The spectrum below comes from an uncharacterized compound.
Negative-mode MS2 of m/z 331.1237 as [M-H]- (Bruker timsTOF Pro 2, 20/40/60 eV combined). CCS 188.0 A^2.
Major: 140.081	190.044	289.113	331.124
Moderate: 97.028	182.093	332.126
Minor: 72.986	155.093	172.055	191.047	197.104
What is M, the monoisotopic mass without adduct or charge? 332.1307
Composition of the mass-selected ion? C16H19N4O2S-
Formula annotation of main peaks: 289.113 C14H17N4OS-; 190.044 C9H8N3S-
Label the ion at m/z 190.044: C9H8N3S-
Neutral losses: C2H2O (ketene) to 289.113
What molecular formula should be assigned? C16H20N4O2S
What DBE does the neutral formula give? 9
Structural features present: amide, benzene ring
Write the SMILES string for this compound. CC(=O)NC(C(=O)Nc1nnc(Cc2ccccc2)s1)C(C)C
Title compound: N-(5-benzyl-1,3,4-thiadiazol-2-yl)-2-acetamido-3-methylbutanamide
